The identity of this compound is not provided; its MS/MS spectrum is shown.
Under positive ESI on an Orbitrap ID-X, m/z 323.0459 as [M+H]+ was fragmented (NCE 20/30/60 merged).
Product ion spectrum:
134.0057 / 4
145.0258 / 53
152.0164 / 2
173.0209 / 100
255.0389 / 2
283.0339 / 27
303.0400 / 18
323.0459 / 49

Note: [M+H]+ assumed; M = 323.0459 - 1.0073 = 322.0386 Da.
There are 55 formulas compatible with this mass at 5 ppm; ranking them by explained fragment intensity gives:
C15H9F3N2OS -0.5 ppm, 100%
C7H11ClF4N6S -1.3 ppm, 96%
C10H7FN8O2S -3.3 ppm, 86%
C14H11ClF4O2 +0.8 ppm, 84%
C9H17ClFO7P +0.6 ppm, 83%
Highest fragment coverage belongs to C15H9F3N2OS, which deviates by -0.5 ppm and has RDBE 11.
So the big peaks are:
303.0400 C15H9F2N2OS+, loss of hydrogen fluoride (FH)
283.0339 C15H8FN2OS+, loss of F2H2
173.0209 C8H4F3O+, loss of C7H6N2S
145.0258 C7H4F3+, loss of C8H6N2OS
134.0057 C7H4NS+, loss of C8H6F3NO
Structural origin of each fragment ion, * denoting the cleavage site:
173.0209 *C(=O)c1ccccc1C(F)(F)F
145.0258 *c1ccccc1C(F)(F)F
134.0057 *c1nc2ccccc2s1
Match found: C15H9F3N2OS / O=C(Nc1nc2ccccc2s1)c1ccccc1C(F)(F)F
